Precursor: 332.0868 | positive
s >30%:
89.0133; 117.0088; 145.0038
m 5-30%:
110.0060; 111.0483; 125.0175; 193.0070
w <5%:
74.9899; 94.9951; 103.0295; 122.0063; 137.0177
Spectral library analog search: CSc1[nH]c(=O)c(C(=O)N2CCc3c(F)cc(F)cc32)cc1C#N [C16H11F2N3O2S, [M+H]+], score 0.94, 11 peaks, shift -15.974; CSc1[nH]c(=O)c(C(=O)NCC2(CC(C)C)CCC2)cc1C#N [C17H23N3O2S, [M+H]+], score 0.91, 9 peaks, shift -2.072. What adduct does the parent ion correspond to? [M+H]+. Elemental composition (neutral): C16H14FN3O2S. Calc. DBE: 11. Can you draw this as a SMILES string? CCN(C(=O)c1cc(C#N)c(SC)[nH]c1=O)c1ccc(F)cc1. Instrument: Bruker timsTOF Pro 2. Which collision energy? 60 eV. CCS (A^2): 171.6.
